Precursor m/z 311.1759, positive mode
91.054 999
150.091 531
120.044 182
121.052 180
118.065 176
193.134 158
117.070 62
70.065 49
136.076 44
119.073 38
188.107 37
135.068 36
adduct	[M+H]+
candidate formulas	C19H22N2O2 (+1.6 ppm), C16H26ClF3 (+3.6 ppm), C18H27ClO2 (-4.3 ppm); 14 CHNOPSFCl formulas within 5 ppm
formula	C19H22N2O2
fragments	150.091 C9H12NO+, 121.052 C7H7NO+, 120.044 C7H6NO+, 118.065 C8H8N+, 91.054 C7H7+
diagnostic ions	91.054 = benzyl/tropylium
name	PTGR2-IN-1
smiles	COc1ccccc1N1CCN(C(=O)Cc2ccccc2)CC1
instrument	Orbitrap ID-X
collision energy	NCE 60%
